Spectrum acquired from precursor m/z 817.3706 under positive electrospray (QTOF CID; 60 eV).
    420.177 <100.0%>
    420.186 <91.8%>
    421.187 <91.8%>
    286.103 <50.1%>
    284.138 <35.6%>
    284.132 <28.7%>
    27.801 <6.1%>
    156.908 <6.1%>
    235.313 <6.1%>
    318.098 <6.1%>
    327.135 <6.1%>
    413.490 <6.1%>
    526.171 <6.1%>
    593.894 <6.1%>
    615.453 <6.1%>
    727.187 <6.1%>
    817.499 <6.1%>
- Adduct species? [2M+Na]+
- What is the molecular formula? C21H24FN5O2
- Formula, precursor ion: C42H48F2N10NaO4+
- SMILES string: C(CCc1nc(-c2ccc(F)cc2)no1)C(=O)N(C)C1CCCc2c1cnn2C
